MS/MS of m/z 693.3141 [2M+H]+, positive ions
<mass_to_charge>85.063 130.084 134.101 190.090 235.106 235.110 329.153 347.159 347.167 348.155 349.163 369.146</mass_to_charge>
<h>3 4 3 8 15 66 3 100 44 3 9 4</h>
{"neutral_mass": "346.1529", "formula": "C18H22N2O5", "rdbe": "9", "smiles": "COC(=O)c1ccc2c(c1)CCC(NC(=O)C1CCCCO1)C(=O)N2", "instrument": "Bruker timsTOF Pro 2", "collision_energy": "40 eV", "ccs": "258.3"}
